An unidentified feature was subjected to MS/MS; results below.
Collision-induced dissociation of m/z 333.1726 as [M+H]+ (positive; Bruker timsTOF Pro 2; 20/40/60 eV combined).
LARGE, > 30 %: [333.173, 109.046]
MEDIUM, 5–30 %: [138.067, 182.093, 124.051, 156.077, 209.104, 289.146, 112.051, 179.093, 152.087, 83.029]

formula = C17H21FN4O2
smiles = C(O)COc1cncc(N2CCN(Cc3cccc(F)c3)CC2)n1
name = 2-[(6-{4-[(3-fluorophenyl)methyl]piperazin-1-yl}pyrazin-2-yl)oxy]ethan-1-ol
